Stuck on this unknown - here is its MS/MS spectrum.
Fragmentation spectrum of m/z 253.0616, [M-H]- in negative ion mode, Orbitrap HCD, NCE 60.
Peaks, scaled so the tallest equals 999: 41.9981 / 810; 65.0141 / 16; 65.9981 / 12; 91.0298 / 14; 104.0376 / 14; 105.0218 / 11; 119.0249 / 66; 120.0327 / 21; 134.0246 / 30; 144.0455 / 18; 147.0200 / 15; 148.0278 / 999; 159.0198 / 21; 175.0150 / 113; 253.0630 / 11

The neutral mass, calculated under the [M-H]- assumption, is 253.0616 + 1.0073 = 254.0689 Da.
Exam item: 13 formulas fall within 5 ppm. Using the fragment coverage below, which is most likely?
C14H10N2O3 -1.0 ppm, 62%
C6H12ClFN6O2 -2.2 ppm, 59%
C9H11ClN6O +2.3 ppm, 56%
C8H11N6O2P +3.0 ppm, 57%
C7H16ClN4O2P -4.2 ppm, 55%
Best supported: C14H10N2O3, mass error -1.0 ppm, RDBE 11.
Consistent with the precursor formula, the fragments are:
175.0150 C8H3N2O3-, loss of benzene (C6H6)
148.0278 C7H4N2O2-, loss of C7H5O
119.0249 C6H3N2O-, loss of C8H6O2
41.9981 CNO-, loss of C13H9NO2; cyanate
The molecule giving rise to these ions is O=C(Nc1ccc2oc(=O)[nH]c2c1)c1ccccc1 (C14H10N2O3).
